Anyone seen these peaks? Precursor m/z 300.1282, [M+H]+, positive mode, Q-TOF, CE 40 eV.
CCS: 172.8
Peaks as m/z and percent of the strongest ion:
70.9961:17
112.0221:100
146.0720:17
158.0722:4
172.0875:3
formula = C15H17N5S
smiles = Cc1nc(CN2CCN(c3ncccc3C#N)CC2)cs1
